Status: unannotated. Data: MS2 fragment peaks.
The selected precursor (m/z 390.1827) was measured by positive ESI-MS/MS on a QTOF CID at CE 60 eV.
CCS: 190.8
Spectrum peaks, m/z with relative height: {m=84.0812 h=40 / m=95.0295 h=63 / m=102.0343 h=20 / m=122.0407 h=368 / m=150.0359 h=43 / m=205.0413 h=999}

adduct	[M+H]+
neutral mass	389.1751
formula	C20H24FN3O4
smiles	O=C(c1nn(-c2ccccc2F)cc1O)N1CCC(OCC2CCCO2)CC1
